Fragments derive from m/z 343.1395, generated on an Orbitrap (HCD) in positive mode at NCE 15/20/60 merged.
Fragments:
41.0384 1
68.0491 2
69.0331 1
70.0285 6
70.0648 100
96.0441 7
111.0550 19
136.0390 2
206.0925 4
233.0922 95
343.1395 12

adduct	[M+H]+
neutral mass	342.1328
precursor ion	C17H19N4O4+
diagnostic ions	70.0648 = pyrrolinium (proline/pyrrolidine immonium)
formula	C17H18N4O4
smiles	Cc1nccc(OC2CCN(C(=O)Nc3ccc4c(c3)OCO4)C2)n1
name	N-(2H-1,3-benzodioxol-5-yl)-3-[(2-methylpyrimidin-4-yl)oxy]pyrrolidine-1-carboxamide
